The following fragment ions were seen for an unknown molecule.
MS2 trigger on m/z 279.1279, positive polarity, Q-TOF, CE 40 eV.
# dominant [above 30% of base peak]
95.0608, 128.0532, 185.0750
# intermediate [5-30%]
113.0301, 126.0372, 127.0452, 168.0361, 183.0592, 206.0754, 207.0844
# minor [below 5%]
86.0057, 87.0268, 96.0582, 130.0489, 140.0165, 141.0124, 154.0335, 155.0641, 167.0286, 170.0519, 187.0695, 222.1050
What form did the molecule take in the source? [M+H]+. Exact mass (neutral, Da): 278.1201. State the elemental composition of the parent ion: C13H19N4OS+. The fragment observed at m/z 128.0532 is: C6H10NS+. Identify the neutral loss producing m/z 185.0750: C5H6N2. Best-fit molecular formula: C13H18N4OS. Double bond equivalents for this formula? 7. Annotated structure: CC(C)c1ncc(C(=O)N(C)Cc2cnn(C)c2)s1.
